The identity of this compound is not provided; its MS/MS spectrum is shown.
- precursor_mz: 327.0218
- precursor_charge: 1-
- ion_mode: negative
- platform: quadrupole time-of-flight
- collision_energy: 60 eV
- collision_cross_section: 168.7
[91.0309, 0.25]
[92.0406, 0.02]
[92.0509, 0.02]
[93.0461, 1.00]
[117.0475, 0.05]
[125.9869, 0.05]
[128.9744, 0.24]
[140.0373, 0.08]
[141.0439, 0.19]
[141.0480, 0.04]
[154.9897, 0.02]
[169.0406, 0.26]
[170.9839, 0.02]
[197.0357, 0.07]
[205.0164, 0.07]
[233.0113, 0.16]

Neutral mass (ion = [M-H]-): 327.0218 + 1.0073 = 328.0291 Da.
Of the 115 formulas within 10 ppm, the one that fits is C13H13ClN2O4S (+1.9 ppm, RDBE 8).
Major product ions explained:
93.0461 C5H5N2-, loss of C8H7ClO4S
91.0309 C5H3N2-, loss of C8H9ClO4S
Substructures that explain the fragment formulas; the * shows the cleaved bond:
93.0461 *Nc1cccnc1
91.0309 *Nc1cccnc1
Candidate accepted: COc1cc(S(=O)(=O)Nc2cccnc2)c(OC)cc1Cl, C13H13ClN2O4S.
